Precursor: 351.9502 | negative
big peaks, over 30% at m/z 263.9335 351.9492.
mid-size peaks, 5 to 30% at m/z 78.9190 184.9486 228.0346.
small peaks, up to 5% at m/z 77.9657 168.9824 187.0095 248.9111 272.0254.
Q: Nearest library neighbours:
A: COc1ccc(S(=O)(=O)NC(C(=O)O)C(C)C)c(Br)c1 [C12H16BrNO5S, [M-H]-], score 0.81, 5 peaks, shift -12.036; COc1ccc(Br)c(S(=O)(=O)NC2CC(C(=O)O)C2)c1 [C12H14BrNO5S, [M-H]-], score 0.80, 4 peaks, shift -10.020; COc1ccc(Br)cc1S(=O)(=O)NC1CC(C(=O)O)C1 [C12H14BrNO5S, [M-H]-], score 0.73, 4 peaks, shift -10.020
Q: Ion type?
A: [M-H]-
Q: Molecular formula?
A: C10H12BrNO6S
Q: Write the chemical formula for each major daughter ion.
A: 272.0254 C10H10NO6S-; 263.9335 C7H7BrNO3S-; 228.0346 C9H10NO4S-; 78.9190 Br-; 77.9657 NO2S-
Q: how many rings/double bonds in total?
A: 5
Q: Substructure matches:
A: carboxylic acid, alcohol, methoxy, sulfonamide, benzene ring, aryl bromide
Q: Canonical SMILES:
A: OC(CNS(=O)(=O)c1ccc(OC)cc1Br)C(=O)O
Q: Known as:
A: (2S)-3-(2-bromo-4-methoxybenzenesulfonamido)-2-hydroxypropanoic acid
Q: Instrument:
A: Bruker timsTOF Pro 2
Q: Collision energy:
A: stepped 20/40/60 eV
Q: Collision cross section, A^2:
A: 165.3
